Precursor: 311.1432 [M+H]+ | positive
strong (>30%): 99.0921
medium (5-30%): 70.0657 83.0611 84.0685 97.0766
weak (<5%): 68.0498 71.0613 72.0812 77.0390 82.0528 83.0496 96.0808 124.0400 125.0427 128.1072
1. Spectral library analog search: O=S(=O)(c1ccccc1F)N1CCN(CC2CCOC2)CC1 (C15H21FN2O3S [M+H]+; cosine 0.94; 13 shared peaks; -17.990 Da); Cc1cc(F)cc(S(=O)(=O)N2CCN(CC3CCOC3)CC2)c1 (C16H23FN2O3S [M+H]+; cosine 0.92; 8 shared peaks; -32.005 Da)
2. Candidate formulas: C15H22N2O3S (+2.6 ppm), C14H25Cl2FN2 (-6.3 ppm), C16H23O4P (+8.2 ppm); 36 CHNOPSFCl formulas within 10 ppm
3. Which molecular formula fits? C15H22N2O3S
4. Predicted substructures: tertiary amine; sulfonamide; benzene ring; piperazine
5. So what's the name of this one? 1-(benzenesulfonyl)-4-[(oxolan-3-yl)methyl]piperazine
6. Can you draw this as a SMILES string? N1(CC2CCOC2)CCN(S(=O)(=O)c2ccccc2)CC1
7. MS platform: Bruker timsTOF Pro 2
8. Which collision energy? 60 eV
